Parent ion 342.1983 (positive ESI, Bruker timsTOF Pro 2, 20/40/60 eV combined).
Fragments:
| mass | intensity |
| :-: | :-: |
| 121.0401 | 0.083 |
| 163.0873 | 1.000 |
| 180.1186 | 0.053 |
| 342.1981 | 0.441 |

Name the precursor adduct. [M+H]+. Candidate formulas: C17H25F2N3O2 (-1.3 ppm), C20H24FN3O (+2.0 ppm), C12H31N5O2S2 (-2.6 ppm), C10H28N7O4P (-8.8 ppm); 31 CHNOPSFCl formulas within 10 ppm. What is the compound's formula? C20H24FN3O. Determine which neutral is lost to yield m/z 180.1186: C9H10N2O. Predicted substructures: amide, benzene ring, pyrrolidine, pyrazole, aryl fluoride. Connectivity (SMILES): CC1CCc2n[nH]c(C(=O)N3CC(c4ccc(F)cc4)CC3C)c2C1.
